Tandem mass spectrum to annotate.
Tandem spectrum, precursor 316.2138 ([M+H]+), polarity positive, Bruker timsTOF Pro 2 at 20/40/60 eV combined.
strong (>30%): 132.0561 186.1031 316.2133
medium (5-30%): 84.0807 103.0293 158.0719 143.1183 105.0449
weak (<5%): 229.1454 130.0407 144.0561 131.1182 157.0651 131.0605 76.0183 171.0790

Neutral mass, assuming [M+H]+: 316.2138 - 1.0073 = 315.2065 Da.
Formula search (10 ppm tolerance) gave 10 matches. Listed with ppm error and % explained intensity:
C14H26FN5O2 -1.7 ppm, 15%
C17H25N5O +1.9 ppm, 100%
C15H30N3O2P -3.3 ppm, 15%
C16H30ClN3O -3.9 ppm, 15%
C14H29N5OS -8.7 ppm, 15%
C17H25N5O (+1.9 ppm, RDBE 8) gives the best fit to the product ions.
Formulas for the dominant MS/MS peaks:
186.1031 C11H12N3+, loss of C6H14N2O
158.0719 C9H8N3+, loss of C8H18N2O
132.0561 C7H6N3+, loss of C10H20N2O
103.0293 C6H3N2+, loss of C11H23N3O
84.0807 C5H10N+, loss of C12H16N4O; tetrahydropyridinium (piperidine type)
Product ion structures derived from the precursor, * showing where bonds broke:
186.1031 *C1CCN(c2ccc(C#N)cn2)CC1
103.0293 *c1ccc(C#N)cn1
84.0807 *C1CCN(*)CC1
The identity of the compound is N#Cc1ccc(N2CCC(N(C)CC(=O)NC(C)C)CC2)nc1, formula C17H25N5O.
